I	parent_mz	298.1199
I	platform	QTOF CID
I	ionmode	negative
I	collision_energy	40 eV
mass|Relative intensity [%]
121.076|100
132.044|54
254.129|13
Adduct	[M-H]-
Neutral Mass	299.1270
Formula	C16H17N3O3
Fragments	254.129 C15H16N3O-; 132.044 C8H6NO-; 121.076 C7H9N2-
Rdbe	10
Smiles	Cn1nc(C(=O)Nc2ccccc2CC(=O)O)cc1C1CC1
